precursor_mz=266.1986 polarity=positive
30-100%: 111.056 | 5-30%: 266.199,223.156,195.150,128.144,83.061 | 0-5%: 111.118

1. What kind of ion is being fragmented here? [M+H]+
2. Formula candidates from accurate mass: C10H24FN5O2 (-0.3 ppm), C12H28ClN3O (-2.9 ppm), C13H23N5O (+4.0 ppm), C12H27NO5 (+9.1 ppm); 6 CHNOPSFCl formulas within 10 ppm
3. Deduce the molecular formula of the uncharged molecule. C13H23N5O
4. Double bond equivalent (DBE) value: 5
5. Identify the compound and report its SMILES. C(CN)n1cc(C(=O)NCCC2CCCCC2)nn1
6. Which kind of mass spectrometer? Bruker timsTOF Pro 2
7. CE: stepped 20/40/60 eV
